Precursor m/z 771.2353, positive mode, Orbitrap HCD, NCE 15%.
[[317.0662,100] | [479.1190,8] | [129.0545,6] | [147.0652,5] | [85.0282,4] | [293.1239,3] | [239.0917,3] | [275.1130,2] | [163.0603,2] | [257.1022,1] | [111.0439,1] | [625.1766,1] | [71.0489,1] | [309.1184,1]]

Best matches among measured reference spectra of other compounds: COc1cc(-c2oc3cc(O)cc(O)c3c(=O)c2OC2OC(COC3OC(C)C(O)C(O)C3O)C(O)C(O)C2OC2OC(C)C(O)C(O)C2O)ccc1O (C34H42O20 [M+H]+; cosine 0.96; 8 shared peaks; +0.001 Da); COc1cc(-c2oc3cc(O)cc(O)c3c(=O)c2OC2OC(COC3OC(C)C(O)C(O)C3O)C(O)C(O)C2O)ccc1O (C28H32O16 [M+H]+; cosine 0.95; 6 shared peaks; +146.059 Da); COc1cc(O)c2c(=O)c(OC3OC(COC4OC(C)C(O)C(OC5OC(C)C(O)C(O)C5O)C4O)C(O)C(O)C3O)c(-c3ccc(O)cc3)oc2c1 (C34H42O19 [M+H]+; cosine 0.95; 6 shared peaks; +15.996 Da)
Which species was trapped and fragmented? [M+H]+
Neutral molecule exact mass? 770.2269
Which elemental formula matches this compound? C34H42O20
Molecular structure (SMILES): COc1c(O)cc2oc(-c3ccc(O)cc3)c(OC3OC(COC4OC(C)C(O)C(O)C4O)C(O)C(O)C3OC3OC(C)C(O)C(O)C3O)c(=O)c2c1O
